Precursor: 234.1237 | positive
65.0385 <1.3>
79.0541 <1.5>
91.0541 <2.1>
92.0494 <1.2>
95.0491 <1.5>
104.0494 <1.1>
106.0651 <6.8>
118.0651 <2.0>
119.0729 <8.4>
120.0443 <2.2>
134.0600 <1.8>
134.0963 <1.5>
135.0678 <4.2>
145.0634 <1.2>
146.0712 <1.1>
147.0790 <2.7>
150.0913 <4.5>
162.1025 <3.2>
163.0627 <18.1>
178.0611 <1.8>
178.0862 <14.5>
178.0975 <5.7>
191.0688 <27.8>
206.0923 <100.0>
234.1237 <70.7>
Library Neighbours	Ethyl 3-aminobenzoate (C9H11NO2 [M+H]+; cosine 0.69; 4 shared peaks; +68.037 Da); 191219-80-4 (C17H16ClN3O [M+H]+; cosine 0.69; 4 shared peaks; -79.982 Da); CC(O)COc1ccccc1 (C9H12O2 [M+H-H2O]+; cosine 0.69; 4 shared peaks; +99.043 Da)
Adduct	[M+H]+
Formula	C12H15N3O2
Precursor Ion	C12H16N3O2+
Fragments	206.0923 C10H12N3O2+; 191.0688 C9H9N3O2+; 178.0975 C9H12N3O+; 162.1025 C9H12N3+
Smiles	CCc1cc(C(=O)O)c2c(C)nn(CC)c2n1
Instrument	Orbitrap ID-X, MSn scans merged into one pseudo-MS2
Collision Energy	merged NCE 20/40/45/60
